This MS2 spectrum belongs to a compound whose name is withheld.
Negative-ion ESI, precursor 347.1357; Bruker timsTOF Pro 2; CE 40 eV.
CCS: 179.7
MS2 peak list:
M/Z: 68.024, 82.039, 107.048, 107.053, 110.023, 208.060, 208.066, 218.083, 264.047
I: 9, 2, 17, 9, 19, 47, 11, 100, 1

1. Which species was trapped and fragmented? [M+HCOO]-
2. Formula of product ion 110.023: C5H4NO2-
3. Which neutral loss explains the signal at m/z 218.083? C4H7N3O2
4. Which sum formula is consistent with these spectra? C15H18N4O3
5. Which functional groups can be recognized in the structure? amide; alcohol; pyrrolidine; furan
6. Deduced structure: O=C(c1ccoc1C1CC1)N1CCC(O)(Cn2ccnn2)C1
